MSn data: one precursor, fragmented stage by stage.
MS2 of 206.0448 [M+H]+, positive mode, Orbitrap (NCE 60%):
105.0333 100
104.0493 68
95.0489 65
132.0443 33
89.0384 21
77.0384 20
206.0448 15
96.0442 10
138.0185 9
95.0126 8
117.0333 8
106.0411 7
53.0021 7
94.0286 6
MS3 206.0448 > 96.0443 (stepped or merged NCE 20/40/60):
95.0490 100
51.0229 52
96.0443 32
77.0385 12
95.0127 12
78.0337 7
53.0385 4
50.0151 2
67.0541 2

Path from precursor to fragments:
C10H8NO4+ -(C5H2O3)-> C5H6NO+
- What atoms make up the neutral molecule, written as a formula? C10H7NO4
- Canonical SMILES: O=C(O)c1ccc(-c2ccco2)[nH]c1=O
